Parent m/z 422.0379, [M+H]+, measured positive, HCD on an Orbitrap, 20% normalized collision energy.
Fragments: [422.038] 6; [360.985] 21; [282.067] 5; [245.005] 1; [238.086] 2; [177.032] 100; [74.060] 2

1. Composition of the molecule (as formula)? C17H16BrF4NO2
2. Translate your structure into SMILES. OCCNCc1cc(Br)ccc1OCc1ccc(F)c(C(F)(F)F)c1
3. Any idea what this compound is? USP25/28 inhibitor AZ1
